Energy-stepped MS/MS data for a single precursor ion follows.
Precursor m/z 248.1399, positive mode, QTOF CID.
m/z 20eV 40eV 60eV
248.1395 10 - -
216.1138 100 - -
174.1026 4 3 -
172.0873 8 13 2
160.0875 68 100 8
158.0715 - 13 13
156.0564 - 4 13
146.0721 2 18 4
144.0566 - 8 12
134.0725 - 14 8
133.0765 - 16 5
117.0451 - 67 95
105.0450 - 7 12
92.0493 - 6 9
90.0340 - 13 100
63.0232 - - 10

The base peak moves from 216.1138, C12H14N3O+, at the lowest energy to 90.0340, C6H4N+, at the highest.
{"adduct": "[M+H]+", "formula": "C13H17N3O2", "smiles": "COCC1CN(c2nc(C#N)ccc2C)CCO1"}
